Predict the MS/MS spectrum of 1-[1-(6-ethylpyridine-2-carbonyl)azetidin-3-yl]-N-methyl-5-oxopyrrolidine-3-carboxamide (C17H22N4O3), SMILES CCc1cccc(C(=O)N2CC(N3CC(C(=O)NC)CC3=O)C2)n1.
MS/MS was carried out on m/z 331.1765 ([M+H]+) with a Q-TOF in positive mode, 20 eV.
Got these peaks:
strong (>30%): 181.098 [C9H13N2O2+] 189.103 [C11H13N2O+] 331.177 [C17H23N4O3+]
medium (5-30%): 126.055 [C6H8NO2+] 134.060 [C8H8NO+] 155.082 [C7H11N2O2+] 163.087 [C9H11N2O+] 169.098 [C8H13N2O2+] 199.108 313.165 [C17H21N4O2+]
weak (<5%): 106.065 [C7H8N+] 152.070 [C8H10NO2+] 180.113 [C9H14N3O+]
Ion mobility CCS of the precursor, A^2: 174.9
